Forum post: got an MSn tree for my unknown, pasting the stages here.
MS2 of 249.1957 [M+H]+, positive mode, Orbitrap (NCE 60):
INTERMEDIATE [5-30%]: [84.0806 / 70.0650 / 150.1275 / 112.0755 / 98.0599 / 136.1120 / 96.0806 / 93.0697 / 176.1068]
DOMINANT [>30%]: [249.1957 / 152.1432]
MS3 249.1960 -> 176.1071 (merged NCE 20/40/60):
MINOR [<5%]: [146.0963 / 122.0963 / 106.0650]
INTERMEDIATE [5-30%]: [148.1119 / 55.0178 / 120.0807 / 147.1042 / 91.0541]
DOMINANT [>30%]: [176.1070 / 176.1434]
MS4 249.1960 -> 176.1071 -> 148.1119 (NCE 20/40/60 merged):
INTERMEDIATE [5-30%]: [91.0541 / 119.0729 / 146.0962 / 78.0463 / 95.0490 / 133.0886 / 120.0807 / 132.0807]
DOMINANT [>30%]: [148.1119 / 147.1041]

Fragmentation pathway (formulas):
C15H25N2O+ -(C4H11N)-> C11H14NO+ -(CO)-> C10H14N+
Question: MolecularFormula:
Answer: C15H24N2O
Question: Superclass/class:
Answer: Lupin alkaloids / Matrine alkaloids
Question: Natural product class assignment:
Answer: Alkaloids; Lysine alkaloids; Quinolizidine alkaloids
Question: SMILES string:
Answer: O=C1CCCC2C3CCCN4CCCC(CN12)C34
